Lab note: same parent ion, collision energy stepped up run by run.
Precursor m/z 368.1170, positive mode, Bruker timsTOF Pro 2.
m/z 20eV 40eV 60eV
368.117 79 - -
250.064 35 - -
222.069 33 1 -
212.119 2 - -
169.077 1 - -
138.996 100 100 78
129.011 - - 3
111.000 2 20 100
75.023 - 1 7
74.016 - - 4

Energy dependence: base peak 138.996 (C7H4ClO+) at low CE -> 111.000 (C6H4Cl+) at high CE.
1. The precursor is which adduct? [M+H]+
2. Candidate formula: C20H18ClN3O2
3. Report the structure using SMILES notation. N#Cc1ccc(NC(=O)C2CCN(C(=O)c3ccc(Cl)cc3)CC2)cc1
